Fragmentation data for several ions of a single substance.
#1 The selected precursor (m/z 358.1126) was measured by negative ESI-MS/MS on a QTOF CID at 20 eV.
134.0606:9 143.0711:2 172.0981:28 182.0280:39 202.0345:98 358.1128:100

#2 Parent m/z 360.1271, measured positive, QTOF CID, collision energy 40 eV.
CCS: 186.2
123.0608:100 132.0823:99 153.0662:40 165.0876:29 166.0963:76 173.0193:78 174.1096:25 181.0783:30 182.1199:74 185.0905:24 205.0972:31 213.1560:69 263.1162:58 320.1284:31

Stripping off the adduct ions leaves 359.1199 from 358.1126 as [M-H]-, 359.1198 from 360.1271 as [M+H]+.
Formula: C16H22FNO5S
Fragments: from the [M+H]+ precursor, 181.0783 C6H15NO3S+; 123.0608 C8H8F+
Smiles: Cc1ccc(CS(=O)(=O)NCC(C(=O)O)C2CCOCC2)c(F)c1
